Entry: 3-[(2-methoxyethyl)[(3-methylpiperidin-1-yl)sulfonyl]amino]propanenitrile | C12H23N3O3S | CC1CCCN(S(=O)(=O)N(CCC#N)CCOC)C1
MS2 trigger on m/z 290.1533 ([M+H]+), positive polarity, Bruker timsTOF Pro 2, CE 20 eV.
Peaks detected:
88.0764 35 C4H10NO+
97.0766 50 C5H9N2+
98.0971 36 C6H12N+
127.0873 5 C6H11N2O+
162.0588 100 C6H12NO2S+
191.0496 3 C6H11N2O3S+
249.1276 15 C10H21N2O3S+
258.1279 78 C11H20N3O2S+
290.1547 52 C12H24N3O3S+
